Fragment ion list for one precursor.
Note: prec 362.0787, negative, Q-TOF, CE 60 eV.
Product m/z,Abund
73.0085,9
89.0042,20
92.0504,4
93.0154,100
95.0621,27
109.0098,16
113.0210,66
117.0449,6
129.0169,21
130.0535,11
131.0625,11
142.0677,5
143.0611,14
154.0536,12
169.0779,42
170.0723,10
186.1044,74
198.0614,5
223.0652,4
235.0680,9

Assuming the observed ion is [M-H]-, M is 362.0787 + 1.0073 = 363.0860 Da.
formula_candidates=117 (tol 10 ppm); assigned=C17H15F2N3O2S; error=+1.9 ppm; rdbe=11
The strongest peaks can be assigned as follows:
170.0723 C10H8N3-, loss of C7H6F2O2S
154.0536 C10H6N2-, loss of C7H8F2NO2S
113.0210 C6H3F2-, loss of C11H11N3O2S
92.0504 C6H6N-, loss of C11H8F2N2O2S
73.0085 C6H-, loss of C11H13F2N3O2S
The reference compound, c1cc(F)cc(S(=O)(=O)Nc2ccccc2-n2nc(C)cc2C)c1F, has the formula C17H15F2N3O2S.
Other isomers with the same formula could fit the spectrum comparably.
